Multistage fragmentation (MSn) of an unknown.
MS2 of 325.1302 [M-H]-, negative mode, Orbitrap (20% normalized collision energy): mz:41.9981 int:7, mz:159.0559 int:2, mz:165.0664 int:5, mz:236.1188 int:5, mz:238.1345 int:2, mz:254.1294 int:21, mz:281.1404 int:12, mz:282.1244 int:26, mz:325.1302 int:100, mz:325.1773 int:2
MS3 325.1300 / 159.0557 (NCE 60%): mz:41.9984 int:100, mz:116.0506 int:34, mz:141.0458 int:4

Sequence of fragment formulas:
C17H17N4O3-, minus C8H10N2O2 gives C9H7N2O-
{"formula": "C17H18N4O3", "smiles": "O=C1NC(=O)C2(CCCCC2NC(=O)c2cc3ccccc3[nH]2)N1"}
